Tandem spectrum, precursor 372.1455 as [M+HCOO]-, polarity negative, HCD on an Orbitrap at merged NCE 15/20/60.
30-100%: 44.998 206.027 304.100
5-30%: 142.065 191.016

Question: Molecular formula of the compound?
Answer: C19H21NO4
Question: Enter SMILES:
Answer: CCOC(=O)c1c(C)n(CCO)c2c1cc(OC)c1ccccc12
